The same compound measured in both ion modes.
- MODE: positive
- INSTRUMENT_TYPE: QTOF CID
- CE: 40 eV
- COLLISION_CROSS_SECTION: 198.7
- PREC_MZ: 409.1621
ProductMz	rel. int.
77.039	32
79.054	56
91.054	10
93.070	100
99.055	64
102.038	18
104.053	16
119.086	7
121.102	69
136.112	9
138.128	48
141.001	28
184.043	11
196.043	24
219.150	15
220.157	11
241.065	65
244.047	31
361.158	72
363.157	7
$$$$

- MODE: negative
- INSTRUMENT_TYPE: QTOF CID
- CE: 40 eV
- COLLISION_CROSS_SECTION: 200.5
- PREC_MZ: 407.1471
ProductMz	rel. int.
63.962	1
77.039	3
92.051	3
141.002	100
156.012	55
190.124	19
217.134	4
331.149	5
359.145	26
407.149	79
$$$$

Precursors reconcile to 408.1548 from 409.1621 as [M+H]+, 408.1544 from 407.1471 as [M-H]-.
Formula: C20H28N2O3S2
Fragments: from the [M+H]+ precursor, 361.158 C19H25N2O3S+; 138.128 C9H16N+; 121.102 C9H13+; 93.070 C7H9+; 79.054 C6H7+
Smiles: CSCCC(NS(=O)(=O)c1ccccc1)C(=O)NCC1CC2CC1C1CC21
